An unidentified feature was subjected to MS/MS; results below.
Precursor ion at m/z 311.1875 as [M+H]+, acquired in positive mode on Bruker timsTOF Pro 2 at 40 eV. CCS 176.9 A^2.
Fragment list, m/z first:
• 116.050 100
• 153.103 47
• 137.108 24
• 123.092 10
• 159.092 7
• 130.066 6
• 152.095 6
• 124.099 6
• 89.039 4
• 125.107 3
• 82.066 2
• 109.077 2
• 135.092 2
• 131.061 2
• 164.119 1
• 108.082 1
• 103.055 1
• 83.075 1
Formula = C18H22N4O
Smiles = Cc1nn(C)c(C)c1C1COCCN1Cc1cccc(C#N)c1
